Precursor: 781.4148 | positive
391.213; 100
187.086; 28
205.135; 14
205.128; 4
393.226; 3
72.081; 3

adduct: [2M+H]+
formula: C23H26N4O2
fragments: 391.213 C23H27N4O2+, 205.135 C12H17N2O+, 187.086 C11H11N2O+, 72.081 C4H10N+
smiles: CCN(C(=O)CCc1nc2c(C)cccc2[nH]1)C1CCN(c2ccccc2)C1=O
instrument: Bruker timsTOF Pro 2
collision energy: 20/40/60 eV combined
ccs: 267.1
